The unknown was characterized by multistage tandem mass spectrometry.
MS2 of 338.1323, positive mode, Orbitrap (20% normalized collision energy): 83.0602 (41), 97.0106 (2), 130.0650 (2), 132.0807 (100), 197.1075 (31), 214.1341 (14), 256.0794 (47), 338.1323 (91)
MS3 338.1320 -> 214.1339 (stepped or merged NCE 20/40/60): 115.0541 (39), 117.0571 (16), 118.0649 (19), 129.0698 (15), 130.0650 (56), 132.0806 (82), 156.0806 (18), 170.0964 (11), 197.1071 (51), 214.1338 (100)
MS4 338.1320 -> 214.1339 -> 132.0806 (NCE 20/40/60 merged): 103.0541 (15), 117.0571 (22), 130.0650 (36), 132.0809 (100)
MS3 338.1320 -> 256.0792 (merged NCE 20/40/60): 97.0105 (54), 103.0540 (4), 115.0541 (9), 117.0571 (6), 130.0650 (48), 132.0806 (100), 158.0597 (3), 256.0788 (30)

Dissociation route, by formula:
C19H20N3OS+ -(C6H4OS)-> C13H16N3+ -(C4H6N2)-> C9H10N+
C19H20N3OS+ -(C4H6N2)-> C15H14NOS+
Give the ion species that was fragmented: [M+H]+. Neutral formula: C19H19N3OS. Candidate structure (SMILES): Cn1cc(C2CN(C(=O)Cc3cccs3)Cc3ccccc32)cn1.
